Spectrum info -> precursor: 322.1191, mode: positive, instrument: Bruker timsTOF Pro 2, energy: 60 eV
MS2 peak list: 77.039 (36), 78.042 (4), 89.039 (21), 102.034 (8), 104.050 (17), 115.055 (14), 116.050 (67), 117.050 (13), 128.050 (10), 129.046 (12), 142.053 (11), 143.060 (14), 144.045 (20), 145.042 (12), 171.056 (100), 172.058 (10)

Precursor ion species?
[M+H]+
From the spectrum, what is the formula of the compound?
C18H15N3O3
Proposed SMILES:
n1(-c2ccccc2)cc(C(=O)Nc2cc(C(=O)O)ccc2C)cn1
